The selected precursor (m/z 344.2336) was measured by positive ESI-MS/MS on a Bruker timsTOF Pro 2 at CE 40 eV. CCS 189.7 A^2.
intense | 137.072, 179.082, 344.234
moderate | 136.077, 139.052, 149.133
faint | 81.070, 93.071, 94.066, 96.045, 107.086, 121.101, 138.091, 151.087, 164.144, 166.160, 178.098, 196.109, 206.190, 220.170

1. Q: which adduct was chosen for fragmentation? [M+H]+
2. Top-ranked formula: C20H29N3O2
3. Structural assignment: Cc1nc(=O)[nH]c(C)c1CCC(=O)NCC1C2CC3CC(C2)CC1C3
